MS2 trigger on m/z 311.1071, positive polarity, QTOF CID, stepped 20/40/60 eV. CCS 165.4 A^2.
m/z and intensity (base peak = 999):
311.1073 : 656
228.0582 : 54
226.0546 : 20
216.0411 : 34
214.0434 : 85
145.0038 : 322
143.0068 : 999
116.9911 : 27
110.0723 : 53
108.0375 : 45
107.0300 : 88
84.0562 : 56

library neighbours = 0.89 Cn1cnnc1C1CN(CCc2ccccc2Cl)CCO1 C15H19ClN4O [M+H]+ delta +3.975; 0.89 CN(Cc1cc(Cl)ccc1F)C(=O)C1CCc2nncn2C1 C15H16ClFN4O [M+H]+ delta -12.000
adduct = [M+H]+
formula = C14H16ClFN4O
smiles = Cn1cnnc1C1CN(Cc2cccc(Cl)c2F)CCO1
